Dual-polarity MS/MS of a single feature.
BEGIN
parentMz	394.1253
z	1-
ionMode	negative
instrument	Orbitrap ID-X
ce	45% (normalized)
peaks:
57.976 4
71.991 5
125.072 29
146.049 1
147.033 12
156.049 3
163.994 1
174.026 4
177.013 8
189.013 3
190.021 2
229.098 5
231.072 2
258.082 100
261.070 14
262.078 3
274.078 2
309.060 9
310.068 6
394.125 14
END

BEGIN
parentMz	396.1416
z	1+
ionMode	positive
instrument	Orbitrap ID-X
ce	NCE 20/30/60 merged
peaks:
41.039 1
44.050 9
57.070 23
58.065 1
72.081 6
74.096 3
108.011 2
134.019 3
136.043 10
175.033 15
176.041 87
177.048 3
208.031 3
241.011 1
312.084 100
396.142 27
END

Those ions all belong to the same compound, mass 395.1326 from 394.1253 as [M-H]-, 395.1343 from 396.1416 as [M+H]+.
formula	C18H25N3O3S2
fragments	from the [M+H]+ precursor, 312.084 C13H18N3O2S2+, 176.041 C9H8N2S+, 175.033 C9H7N2S+, 136.043 C4H10NO2S+, 57.070 C4H9+
smiles	CCC(C)C(=O)Nc1nc(-c2ccc(S(=O)(=O)N(CC)CC)cc2)cs1
name	FASN-IN-1
